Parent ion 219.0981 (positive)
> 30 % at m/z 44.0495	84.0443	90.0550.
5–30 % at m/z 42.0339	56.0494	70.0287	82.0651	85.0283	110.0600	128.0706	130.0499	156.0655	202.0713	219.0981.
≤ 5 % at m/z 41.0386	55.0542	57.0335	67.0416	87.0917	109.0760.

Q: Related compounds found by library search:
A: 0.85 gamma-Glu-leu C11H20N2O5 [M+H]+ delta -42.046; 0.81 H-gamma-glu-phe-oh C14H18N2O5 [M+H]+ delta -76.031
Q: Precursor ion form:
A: [M+H]+
Q: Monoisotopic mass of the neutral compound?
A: 218.0903
Q: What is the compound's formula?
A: C8H14N2O5
Q: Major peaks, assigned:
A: 156.0655 C7H10NO3+, 130.0499 C5H8NO3+, 128.0706 C6H10NO2+, 90.0550 C3H8NO2+, 84.0443 C4H6NO+, 82.0651 C5H8N+, 70.0287 C3H4NO+, 44.0495 C2H6N+
Q: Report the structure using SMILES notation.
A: CC(NC(=O)CCC(N)C(=O)O)C(=O)O
Q: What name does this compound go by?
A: Gamma-Glutamylalanine
Q: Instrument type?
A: Orbitrap ID-X, MSn scans merged into one pseudo-MS2
Q: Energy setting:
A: NCE 15/20/40/60 merged
